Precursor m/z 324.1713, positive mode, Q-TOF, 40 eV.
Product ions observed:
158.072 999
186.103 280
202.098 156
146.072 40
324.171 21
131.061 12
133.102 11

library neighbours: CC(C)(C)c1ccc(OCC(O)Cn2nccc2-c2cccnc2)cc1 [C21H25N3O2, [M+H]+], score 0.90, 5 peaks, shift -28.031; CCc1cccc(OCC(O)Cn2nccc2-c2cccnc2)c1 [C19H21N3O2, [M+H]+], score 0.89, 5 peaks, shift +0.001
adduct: [M+H]+
candidate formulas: C19H21N3O2 (+2.0 ppm), C17H26NO3P (-3.1 ppm), C11H25N5O4S (+4.0 ppm), C14H27FNO4P (-6.7 ppm), C17H20F3N3 (+9.6 ppm); 28 CHNOPSFCl formulas within 10 ppm
formula: C19H21N3O2
precursor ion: C19H22N3O2+
fragments: 202.098 C11H12N3O+, 186.103 C11H12N3+, 158.072 C9H8N3+, 146.072 C8H8N3+
smiles: Cc1ccc(OCC(O)Cn2nccc2-c2cccnc2)c(C)c1
